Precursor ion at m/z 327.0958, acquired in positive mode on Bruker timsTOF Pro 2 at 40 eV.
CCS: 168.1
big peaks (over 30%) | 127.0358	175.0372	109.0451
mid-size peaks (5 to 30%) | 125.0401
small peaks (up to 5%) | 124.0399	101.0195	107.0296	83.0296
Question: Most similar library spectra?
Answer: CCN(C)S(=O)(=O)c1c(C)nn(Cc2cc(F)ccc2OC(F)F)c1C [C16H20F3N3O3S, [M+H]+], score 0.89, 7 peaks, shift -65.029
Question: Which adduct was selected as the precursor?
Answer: [M+H]+
Question: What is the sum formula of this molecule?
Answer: C15H13F3N2O3
Question: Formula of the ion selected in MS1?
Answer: C15H14F3N2O3+
Question: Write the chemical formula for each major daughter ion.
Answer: 175.0372 C8H6F3O+; 127.0358 C7H5F2+; 109.0451 C7H6F+
Question: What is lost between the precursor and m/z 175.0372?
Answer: C7H8N2O2
Question: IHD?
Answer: 9
Question: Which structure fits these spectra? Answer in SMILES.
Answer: O=c1c2c(ncn1Cc1cc(F)ccc1OC(F)F)CCOC2
